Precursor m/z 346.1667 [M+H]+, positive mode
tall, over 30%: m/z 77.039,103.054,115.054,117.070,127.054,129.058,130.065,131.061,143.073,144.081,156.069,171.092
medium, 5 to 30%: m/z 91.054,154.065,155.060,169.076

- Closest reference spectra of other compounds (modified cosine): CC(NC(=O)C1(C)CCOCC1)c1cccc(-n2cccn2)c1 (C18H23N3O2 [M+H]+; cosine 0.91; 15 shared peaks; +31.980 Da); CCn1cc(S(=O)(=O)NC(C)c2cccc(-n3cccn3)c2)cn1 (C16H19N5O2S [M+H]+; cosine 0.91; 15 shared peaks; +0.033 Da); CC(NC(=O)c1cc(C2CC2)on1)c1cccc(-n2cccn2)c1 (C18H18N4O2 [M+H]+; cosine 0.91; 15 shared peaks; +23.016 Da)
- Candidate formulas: C20H19N5O (+1.3 ppm), C9H22ClF2N9O (-2.8 ppm), C14H29F2NO2S2 (-3.9 ppm), C10H25FN5O5P (+4.9 ppm), C15H19F4N5 (+5.1 ppm); 47 CHNOPSFCl formulas within 10 ppm
- MolecularFormula: C20H19N5O
- Predicted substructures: amide, aniline nitrogen, nitrile, benzene ring, pyrazole
- Putative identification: 2-[(4-cyanophenyl)amino]-N-{1-[3-(1H-pyrazol-1-yl)phenyl]ethyl}acetamide
- Connectivity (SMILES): CC(NC(=O)CNc1ccc(C#N)cc1)c1cccc(-n2cccn2)c1
- Instrument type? Bruker timsTOF Pro 2
- Energy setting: 60 eV
- Collision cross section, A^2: 176.3
